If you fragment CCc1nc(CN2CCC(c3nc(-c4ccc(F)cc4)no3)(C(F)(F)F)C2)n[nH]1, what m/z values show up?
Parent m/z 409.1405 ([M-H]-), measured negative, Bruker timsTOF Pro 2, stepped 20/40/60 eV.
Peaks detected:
Mass int Ion
109.0645 6
110.0721 3 C5H8N3-
137.0831 7 C6H9N4-
139.0318 5
146.0358 3
213.0466 11 C12H6FN2O-
240.0589 17
260.0642 20 C13H8F2N3O-
300.0775 36 C13H10F4N3O-
349.1220 5 C18H14FN6O-
369.1287 3 C18H15F2N6O-
409.1405 100 C18H17F4N6O-
CCS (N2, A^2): 187.0
